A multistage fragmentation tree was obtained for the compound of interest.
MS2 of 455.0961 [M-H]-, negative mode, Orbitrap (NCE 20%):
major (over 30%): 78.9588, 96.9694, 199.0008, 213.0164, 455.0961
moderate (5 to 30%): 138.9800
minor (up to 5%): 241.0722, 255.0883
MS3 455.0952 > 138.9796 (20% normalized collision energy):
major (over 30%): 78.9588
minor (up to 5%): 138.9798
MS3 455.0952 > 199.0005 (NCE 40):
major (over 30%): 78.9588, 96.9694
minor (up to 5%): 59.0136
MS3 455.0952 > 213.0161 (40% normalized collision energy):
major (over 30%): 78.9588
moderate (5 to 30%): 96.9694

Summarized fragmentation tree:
C17H20N4O9P- -(C15H16N4O4)-> C2H4O5P-
C17H20N4O9P- -(C13H12N4O2)-> C4H8O7P-
C17H20N4O9P- -(C12H10N4O2)-> C5H10O7P-
Question: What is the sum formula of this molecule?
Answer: C17H21N4O9P
Question: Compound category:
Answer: Nucleosides, nucleotides, and analogues / Flavin nucleotides
Question: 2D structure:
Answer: Cc1cc2nc3c(=O)[nH]c(=O)nc-3n(CC(O)C(O)C(O)COP(=O)(O)O)c2cc1C
Question: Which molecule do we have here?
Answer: flavin mononucleotide
Question: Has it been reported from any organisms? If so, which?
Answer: Homo sapiens
